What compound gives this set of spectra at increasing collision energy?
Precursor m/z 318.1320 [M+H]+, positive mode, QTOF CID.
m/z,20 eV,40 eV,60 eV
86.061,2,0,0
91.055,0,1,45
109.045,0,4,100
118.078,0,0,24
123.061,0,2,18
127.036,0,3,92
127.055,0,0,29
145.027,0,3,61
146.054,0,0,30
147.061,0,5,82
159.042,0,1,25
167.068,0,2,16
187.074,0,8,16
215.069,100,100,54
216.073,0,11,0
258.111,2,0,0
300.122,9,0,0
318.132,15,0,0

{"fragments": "215.069 C11H10F3O+, 187.074 C10H10F3+, 118.078 C9H10+", "formula": "C15H18F3NO3", "smiles": "CN(CCC(=O)O)C(=O)c1ccc(C(C)(C)C(F)(F)F)cc1", "name": "3-{N-methyl-1-[4-(1,1,1-trifluoro-2-methylpropan-2-yl)phenyl]formamido}propanoic acid"}
